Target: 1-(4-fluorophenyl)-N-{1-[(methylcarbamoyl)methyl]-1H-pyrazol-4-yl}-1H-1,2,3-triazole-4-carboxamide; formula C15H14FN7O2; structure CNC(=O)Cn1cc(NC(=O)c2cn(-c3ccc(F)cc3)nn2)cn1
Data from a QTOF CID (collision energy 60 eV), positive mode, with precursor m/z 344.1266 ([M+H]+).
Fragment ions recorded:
```
(72.0446,16) [C3H6NO+],
(79.0288,18) [C4H3N2+],
(81.0448,20) [C4H5N2+],
(94.0401,14) [C4H4N3+],
(95.0294,59) [C6H4F+],
(106.0401,72) [C5H4N3+],
(107.0294,57),
(108.0557,23) [C5H6N3+],
(109.0446,44) [C7H6F+],
(111.0484,22),
(122.0390,79),
(134.0406,100),
(136.0531,29),
(146.0398,14),
(148.0564,30),
(149.0538,13),
(161.0522,14),
(162.0353,49),
(173.0513,19),
(175.0665,15)
```
CCS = 187.4
